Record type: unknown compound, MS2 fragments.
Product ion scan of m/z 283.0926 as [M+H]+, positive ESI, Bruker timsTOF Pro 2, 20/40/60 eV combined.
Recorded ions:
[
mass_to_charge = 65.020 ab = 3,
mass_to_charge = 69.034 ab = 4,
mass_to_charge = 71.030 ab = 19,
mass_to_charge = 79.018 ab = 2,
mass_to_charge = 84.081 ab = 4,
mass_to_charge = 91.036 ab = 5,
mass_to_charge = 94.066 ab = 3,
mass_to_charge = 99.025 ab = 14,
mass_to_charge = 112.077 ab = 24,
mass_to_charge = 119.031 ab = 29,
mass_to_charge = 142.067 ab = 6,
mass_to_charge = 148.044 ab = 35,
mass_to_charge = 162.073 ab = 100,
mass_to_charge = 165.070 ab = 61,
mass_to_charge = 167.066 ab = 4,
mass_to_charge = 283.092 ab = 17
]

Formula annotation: C10H16F2N2O3S. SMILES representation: CC1C(C(=O)NCCN2CCCS2(=O)=O)C1(F)F. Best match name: N-[2-(1,1-dioxo-1lambda6,2-thiazolidin-2-yl)ethyl]-2,2-difluoro-3-methylcyclopropane-1-carboxamide.
